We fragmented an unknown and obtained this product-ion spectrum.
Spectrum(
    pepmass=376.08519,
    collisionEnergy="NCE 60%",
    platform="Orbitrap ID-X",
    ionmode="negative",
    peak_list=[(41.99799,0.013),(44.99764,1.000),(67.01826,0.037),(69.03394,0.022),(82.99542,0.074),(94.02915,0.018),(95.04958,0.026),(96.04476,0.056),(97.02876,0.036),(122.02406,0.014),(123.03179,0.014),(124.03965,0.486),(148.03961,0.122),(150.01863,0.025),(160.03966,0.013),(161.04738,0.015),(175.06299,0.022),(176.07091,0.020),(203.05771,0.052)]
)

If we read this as [M+HCOO]-, the neutral should be 376.08519 - 44.9982 = 331.0870 Da.
Of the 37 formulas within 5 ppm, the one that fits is C17H17NO4S (-2.5 ppm, RDBE 10).
Fragment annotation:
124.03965 C6H6NO2-, loss of C12H12O4S
97.02876 C5H5O2-, loss of C13H13NO4S
96.04476 C5H6NO-, loss of C13H12O5S
82.99542 C4H3S-, loss of C14H15NO6
67.01826 C4H3O-, loss of C14H15NO5S
Annotation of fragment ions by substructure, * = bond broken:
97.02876 *C(*)(O)c1ccoc1
82.99542 *c1cccs1
67.01826 *c1ccoc1
The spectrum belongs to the C17H17NO4S compound Cc1cc(C(=O)NCC(O)(c2ccoc2)c2cccs2)c(C)o1.
